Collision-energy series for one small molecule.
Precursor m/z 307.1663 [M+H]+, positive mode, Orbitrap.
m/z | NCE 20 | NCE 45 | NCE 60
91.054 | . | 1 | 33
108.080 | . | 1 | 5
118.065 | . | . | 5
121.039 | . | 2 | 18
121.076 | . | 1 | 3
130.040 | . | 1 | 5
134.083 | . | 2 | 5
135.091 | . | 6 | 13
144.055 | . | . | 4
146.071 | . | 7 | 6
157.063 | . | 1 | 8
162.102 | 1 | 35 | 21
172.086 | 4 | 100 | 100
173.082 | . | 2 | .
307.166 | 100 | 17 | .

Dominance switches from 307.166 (C17H19N6+) to 172.086 (C10H10N3+) across the collision energy range.
Question: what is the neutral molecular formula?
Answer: C17H18N6
Question: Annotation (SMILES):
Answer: N#Cc1ccnc(N2CCN(c3cc(C4CC4)ncn3)CC2)c1
